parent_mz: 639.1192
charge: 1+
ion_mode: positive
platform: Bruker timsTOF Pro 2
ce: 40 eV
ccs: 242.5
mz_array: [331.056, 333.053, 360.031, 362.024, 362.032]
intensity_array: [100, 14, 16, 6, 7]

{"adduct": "[2M+Na]+", "neutral_mass": "308.0653", "formula": "C14H16N2O2S2", "precursor_ion": "C28H32N4NaO4S4+"}
